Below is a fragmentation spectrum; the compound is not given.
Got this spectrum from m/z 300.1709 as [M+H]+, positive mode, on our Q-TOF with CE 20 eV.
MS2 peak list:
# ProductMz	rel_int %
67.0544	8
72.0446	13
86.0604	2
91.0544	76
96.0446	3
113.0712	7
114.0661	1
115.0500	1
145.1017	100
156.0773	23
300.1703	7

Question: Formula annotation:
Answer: C17H21N3O2
Question: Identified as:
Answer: 1-[cyclobutyl(phenyl)methyl]-3-(3,5-dimethyl-1,2-oxazol-4-yl)urea
Question: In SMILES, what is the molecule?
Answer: Cc1noc(C)c1NC(=O)NC(c1ccccc1)C1CCC1
